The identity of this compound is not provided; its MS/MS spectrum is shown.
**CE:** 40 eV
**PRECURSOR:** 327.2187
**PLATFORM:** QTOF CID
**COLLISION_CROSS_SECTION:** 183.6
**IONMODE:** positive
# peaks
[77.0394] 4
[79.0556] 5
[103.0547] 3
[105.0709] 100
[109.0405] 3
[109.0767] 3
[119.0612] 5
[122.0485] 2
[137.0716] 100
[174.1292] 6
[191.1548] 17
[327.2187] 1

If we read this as [M+H]+, the neutral should be 327.2187 - 1.0073 = 326.2114 Da.
Formula: C19H26N4O, +2.3 ppm, RDBE 9 (one of 20 candidates at 10 ppm).
Sub-formulas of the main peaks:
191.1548 C12H19N2+, loss of C7H8N2O
174.1292 C12H16N+, loss of C7H11N3O
137.0716 C7H9N2O+, loss of C12H18N2
119.0612 C7H7N2+, loss of C12H20N2O
105.0709 C8H9+, loss of C11H18N4O
It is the C19H26N4O compound drawn as Cc1cccc(CN2CCC(NC(=O)c3cn[nH]c3C(C)C)C2)c1.
